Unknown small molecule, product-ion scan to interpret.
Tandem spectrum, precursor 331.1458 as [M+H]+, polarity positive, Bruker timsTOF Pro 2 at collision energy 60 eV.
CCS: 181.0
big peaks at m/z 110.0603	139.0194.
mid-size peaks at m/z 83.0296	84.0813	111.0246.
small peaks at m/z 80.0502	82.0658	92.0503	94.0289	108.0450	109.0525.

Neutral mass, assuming [M+H]+: 331.1458 - 1.0073 = 330.1385 Da.
Elemental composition C18H19FN2O3 (+1.7 ppm, RDBE 10), picked from 57 formulas within 10 ppm.
Main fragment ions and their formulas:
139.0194 C7H4FO2+, loss of C11H16N2O
111.0246 C6H4FO+, loss of C12H16N2O2
110.0603 C6H8NO+, loss of C12H12FNO2
84.0813 C5H10N+, loss of C13H10FNO3; tetrahydropyridinium (piperidine type)
83.0296 C5H4F+, loss of C13H16N2O3
82.0658 C5H8N+, loss of C13H12FNO3
Cleavage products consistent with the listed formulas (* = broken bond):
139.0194 *C(=O)c1cccc(F)c1O
111.0246 *c1cccc(F)c1O
110.0603 *Oc1ccncc1C
84.0813 *C1CCN(*)CC1
Candidate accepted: Cc1cnccc1OC1CCN(C(=O)c2cccc(F)c2O)CC1, C18H19FN2O3.
